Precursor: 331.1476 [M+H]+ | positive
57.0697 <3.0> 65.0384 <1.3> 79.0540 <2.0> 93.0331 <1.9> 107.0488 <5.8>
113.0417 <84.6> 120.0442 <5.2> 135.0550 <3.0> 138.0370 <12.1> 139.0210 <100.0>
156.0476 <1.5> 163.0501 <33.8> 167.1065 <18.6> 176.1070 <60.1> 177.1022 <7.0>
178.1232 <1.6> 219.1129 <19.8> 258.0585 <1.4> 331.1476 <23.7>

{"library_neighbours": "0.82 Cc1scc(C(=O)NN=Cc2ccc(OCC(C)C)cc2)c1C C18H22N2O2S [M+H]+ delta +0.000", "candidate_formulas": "C18H22N2O2S (+0.4 ppm), C16H16F2N6 (-0.4 ppm), C17H24ClFO3 (+1.6 ppm), C16H24FO4P (+2.1 ppm), C12H28Cl2N4S (-2.6 ppm); 28 CHNOPSFCl formulas within 5 ppm", "formula": "C18H22N2O2S", "smiles": "N(=Cc1cccc(OCCCC)c1)NC(=O)c1csc(C)c1C", "instrument": "Orbitrap ID-X", "collision_energy": "NCE 30"}
